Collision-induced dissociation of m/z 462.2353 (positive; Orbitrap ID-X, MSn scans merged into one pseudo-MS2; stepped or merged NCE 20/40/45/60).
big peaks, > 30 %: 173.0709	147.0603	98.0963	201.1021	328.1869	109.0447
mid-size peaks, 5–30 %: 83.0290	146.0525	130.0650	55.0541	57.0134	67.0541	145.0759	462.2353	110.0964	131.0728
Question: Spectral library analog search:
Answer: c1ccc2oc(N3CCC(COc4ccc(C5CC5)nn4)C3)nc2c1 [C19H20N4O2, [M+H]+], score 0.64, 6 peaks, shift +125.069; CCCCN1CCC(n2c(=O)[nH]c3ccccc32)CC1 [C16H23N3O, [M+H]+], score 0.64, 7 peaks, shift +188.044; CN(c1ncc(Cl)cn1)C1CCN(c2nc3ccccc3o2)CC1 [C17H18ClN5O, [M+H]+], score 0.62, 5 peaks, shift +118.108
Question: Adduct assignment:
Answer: [M+H]+
Question: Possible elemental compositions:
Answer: C28H29F2N3O (+0.3 ppm), C22H34ClF6N (-0.8 ppm), C20H28FN9O3 (-4.1 ppm); 74 CHNOPSFCl formulas within 5 ppm
Question: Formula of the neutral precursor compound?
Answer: C28H29F2N3O
Question: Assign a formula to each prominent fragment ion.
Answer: 173.0709 C10H9N2O+, 147.0603 C10H8F+, 98.0963 C6H12N+
Question: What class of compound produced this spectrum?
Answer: Diphenylmethanes
Question: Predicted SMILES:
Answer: O=c1[nH]c2ccccc2n1C1CCN(CCCC(c2ccc(F)cc2)c2ccc(F)cc2)CC1
Question: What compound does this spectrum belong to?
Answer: pimozide
